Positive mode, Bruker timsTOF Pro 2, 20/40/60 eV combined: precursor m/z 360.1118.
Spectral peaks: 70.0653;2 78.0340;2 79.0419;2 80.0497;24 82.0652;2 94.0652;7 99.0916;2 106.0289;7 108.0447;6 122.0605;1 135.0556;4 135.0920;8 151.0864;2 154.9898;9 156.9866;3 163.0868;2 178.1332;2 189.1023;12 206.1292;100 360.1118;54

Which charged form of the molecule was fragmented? [M+H]+
Mass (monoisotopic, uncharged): 359.1037
Which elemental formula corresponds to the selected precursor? C18H19ClN3O3+
Identify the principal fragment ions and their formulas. 206.1292 C11H16N3O+, 189.1023 C11H13N2O+, 154.9898 C7H4ClO2+, 135.0920 C8H11N2+, 108.0447 C6H6NO+, 106.0289 C6H4NO+, 94.0652 C6H8N+, 80.0497 C5H6N+
m/z 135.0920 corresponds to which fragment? C8H11N2+
Which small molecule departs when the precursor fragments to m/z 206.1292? C7H3ClO2
Neutral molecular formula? C18H18ClN3O3
Number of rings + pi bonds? 11
Please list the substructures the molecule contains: amide; phenol; benzene ring; pyridine; piperidine; aryl chloride
Inferred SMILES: O=C(NC1CCN(C(=O)c2ccncc2)CC1)c1cc(Cl)ccc1O
